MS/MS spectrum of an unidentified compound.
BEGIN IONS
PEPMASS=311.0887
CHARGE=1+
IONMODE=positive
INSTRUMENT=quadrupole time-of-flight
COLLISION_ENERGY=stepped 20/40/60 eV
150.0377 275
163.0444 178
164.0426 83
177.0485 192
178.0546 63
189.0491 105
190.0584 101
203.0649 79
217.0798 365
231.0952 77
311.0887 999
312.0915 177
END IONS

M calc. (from [M+H]+): 311.0887 - 1.0073 = 310.0814 Da
Q: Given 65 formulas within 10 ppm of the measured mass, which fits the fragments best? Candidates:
C12H12F2N6S +0.7 ppm, 85%
C14H18N2O2S2 +1.5 ppm, 90%
C10H14F3N4O2P +2.5 ppm, 90%
C9H13F3N6OS -3.0 ppm, 90%
C9H10F4N6O2 +4.2 ppm, 90%
C9H10F4N6O2 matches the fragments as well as C14H18N2O2S2; still, the formula is C14H18N2O2S2 (+1.5 ppm, RDBE 7).
Formulas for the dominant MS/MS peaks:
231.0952 C13H15N2S+, loss of CH4O2S
217.0798 C12H13N2S+, loss of C2H6O2S
203.0649 C11H11N2S+, loss of C3H8O2S
189.0491 C10H9N2S+, loss of C4H10O2S
177.0485 C9H9N2S+, loss of C5H10O2S
150.0377 C8H8NS+, loss of C6H11NO2S
Substructures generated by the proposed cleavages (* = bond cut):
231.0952 *CC1CCCN1c1nc2cccc(C)c2s1
217.0798 *C1CCCN1c1nc2cccc(C)c2s1
189.0491 *CCN(*)c1nc2cccc(C)c2s1
177.0485 *CN(*)c1nc2cccc(C)c2s1
Answer: C14H18N2O2S2, Cc1cccc2nc(N3CCCC3CS(C)(=O)=O)sc12
Stereochemistry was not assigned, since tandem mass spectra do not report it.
